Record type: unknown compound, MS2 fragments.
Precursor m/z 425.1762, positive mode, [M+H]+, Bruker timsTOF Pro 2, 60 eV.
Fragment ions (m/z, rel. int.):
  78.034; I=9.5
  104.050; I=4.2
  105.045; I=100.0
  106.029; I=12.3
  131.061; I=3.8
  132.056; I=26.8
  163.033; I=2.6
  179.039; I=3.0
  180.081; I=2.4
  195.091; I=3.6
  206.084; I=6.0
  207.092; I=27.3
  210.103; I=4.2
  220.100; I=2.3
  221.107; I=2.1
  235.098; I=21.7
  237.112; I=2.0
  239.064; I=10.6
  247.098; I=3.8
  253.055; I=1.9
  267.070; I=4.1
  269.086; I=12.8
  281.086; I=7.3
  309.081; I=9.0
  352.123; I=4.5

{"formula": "C21H24N6O2S", "smiles": "c1ccc(-n2c(SCC(=O)NC(C)C(=O)N(C)C)nnc2-c2ccncc2)c(C)c1"}
